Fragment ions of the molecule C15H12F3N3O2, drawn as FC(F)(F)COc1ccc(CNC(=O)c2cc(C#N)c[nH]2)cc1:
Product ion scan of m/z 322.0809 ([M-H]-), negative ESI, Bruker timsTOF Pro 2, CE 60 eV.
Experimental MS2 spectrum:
high (30-100%): [90.023; 91.031 [C5H3N2-]; 120.046 [C7H6NO-]]
mid (5-30%): [93.035; 116.026; 118.031]
low (0-5%): [89.015 [C5HN2-]]
CCS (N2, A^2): 179.5
